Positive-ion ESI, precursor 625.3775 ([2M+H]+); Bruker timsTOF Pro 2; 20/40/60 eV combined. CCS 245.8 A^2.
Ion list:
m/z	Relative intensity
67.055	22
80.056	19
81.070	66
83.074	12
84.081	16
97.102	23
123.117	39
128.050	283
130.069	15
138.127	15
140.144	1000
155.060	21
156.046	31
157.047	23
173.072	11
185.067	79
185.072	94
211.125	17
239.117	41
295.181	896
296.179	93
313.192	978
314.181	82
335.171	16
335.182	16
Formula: C19H24N2O2
Smiles: CC(C)CC1(CO)CCCN1C(=O)c1nccc2ccccc12
